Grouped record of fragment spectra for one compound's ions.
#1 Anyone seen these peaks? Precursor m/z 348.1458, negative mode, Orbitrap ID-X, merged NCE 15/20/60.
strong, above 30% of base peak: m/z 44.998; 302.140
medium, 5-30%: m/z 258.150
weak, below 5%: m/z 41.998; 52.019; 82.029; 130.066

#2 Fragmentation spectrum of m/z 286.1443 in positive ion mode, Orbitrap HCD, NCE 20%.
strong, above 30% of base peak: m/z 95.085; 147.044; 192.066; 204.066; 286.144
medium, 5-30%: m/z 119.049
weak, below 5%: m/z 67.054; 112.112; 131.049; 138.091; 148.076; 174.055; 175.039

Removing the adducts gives 303.1476 from 348.1458 as [M+HCOO]-, 303.1476 from 286.1443 as [M+H-H2O]+.
Q: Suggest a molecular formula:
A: C17H21NO4
Q: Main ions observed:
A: from the [M+HCOO]- precursor, 302.140 C17H20NO4-, 258.150 C16H20NO2-, 130.066 C9H8N-, 44.998 CHO2-, 41.998 CNO-
Q: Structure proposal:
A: O=C1OC(C(=O)NCC2(O)CCCCC2)Cc2ccccc21
